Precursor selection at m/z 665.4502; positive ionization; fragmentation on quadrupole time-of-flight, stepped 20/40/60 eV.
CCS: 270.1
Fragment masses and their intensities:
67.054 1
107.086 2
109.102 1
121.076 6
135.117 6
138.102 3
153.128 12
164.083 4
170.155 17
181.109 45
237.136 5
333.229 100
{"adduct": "[2M+H]+", "formula": "C18H28N4O2", "rdbe": "7", "smiles": "O=C(NC1CCc2[nH]ncc2C1)NC1CCOC2(CCCCC2)C1"}
